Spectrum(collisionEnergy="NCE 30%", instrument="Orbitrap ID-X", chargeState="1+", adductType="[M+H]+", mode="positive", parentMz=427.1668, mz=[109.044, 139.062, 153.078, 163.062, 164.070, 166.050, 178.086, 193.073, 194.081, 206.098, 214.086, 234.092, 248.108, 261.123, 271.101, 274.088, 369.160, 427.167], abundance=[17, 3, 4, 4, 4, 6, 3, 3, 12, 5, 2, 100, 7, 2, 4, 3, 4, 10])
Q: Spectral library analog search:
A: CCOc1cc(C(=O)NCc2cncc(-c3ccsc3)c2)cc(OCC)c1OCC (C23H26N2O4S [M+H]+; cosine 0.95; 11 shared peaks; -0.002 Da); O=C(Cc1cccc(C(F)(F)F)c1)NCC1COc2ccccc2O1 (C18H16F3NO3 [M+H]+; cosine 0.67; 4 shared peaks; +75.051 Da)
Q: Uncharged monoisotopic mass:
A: 426.1591
Q: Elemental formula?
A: C23H23FN2O5
Q: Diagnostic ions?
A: 109.044 = fluorobenzyl
Q: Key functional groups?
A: amide, methoxy, benzene ring, pyridine, aryl fluoride
Q: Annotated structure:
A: COc1ccc(NC(=O)Cn2cc(OCc3ccccc3F)c(=O)cc2C)c(OC)c1
